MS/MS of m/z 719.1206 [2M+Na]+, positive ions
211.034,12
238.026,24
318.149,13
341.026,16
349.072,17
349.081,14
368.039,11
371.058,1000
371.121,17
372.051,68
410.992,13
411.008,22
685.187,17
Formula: C13H12F4N4OS
Precursor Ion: C26H24F8N8NaO2S2+
Smiles: CC(Sc1nncn1CC(F)(F)F)C(=O)Nc1cccc(F)c1
Instrument: Bruker timsTOF Pro 2
Collision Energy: stepped 20/40/60 eV
Ccs: 240.7
